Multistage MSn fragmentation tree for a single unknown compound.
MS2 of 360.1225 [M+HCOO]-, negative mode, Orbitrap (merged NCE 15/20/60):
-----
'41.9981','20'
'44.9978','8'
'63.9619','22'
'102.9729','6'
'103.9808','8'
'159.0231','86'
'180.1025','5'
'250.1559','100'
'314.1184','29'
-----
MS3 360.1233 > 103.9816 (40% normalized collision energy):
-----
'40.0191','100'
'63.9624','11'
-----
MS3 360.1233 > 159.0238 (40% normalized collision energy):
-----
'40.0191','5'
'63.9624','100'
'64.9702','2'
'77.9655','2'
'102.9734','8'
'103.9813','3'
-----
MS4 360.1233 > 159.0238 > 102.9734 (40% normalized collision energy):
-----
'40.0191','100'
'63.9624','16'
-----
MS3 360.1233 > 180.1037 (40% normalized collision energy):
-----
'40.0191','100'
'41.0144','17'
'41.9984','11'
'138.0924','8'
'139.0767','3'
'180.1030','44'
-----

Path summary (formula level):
C14H22N3O6S- -(C12H20N2O4)-> C2H2NO2S-
C14H22N3O6S- -(C4H8N2O4S)-> C10H14NO2-
- Formula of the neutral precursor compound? C13H21N3O4S
- Assigned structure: C1(C)CCC(O)(c2nc(CS(=O)(=O)NC3CC3)no2)CC1
